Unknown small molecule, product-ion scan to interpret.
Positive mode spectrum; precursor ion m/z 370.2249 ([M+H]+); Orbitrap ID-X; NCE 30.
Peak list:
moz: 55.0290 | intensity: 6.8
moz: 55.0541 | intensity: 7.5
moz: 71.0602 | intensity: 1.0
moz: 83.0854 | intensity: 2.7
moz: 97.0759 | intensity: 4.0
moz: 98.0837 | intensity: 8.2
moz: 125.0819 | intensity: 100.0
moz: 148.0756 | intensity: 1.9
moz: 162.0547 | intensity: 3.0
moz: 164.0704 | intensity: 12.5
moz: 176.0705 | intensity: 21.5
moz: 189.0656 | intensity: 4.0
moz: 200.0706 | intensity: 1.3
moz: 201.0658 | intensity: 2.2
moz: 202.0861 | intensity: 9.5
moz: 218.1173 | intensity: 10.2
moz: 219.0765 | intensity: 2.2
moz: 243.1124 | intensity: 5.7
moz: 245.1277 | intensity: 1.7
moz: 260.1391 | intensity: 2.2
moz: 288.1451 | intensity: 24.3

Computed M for [M+H]+: 370.2249 - 1.0073 = 369.2176
Formula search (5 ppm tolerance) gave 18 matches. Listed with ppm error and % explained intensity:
C17H28FN5O3 0.0 ppm, 77%
C11H29FN9O2P +2.8 ppm, 81%
C20H27N5O2 +3.1 ppm, 99%
Fragment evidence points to C20H27N5O2; deviation +3.1 ppm, 10 rings plus double bonds.
Fragment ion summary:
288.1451 C14H18N5O2+, loss of C6H10
218.1173 C13H16NO2+, loss of C7H12N4
202.0861 C12H12NO2+, loss of C8H16N4
176.0705 C10H10NO2+, loss of C10H18N4
164.0704 C9H10NO2+, loss of C11H18N4
125.0819 C5H9N4+, loss of C15H19NO2
55.0541 C4H7+, loss of C16H21N5O2
Structural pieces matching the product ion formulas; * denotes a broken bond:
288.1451 *n1nnnc1CCCCOc1ccc2c(c1)CCC(=O)N2
218.1173 *CCCCOc1ccc2c(c1)CCC(=O)N2
202.0861 *CCCOc1ccc2c(c1)CCC(=O)N2
176.0705 *COc1ccc2c(c1)CCC(=O)N2
Taken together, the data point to cilostazol (C20H27N5O2; O=C1CCc2cc(OCCCCc3nnnn3C3CCCCC3)ccc2N1).
What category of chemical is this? Quinolones and derivatives
